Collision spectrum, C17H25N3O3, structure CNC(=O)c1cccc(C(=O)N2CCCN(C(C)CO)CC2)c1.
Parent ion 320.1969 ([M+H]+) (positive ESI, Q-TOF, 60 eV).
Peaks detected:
intense [over 30%]:
103.0179 / 106.0657 / 162.0556
moderate [5 to 30%]:
134.0600
faint [up to 5%]:
75.0228 / 93.0328 / 133.0276 / 156.0835 / 205.1029
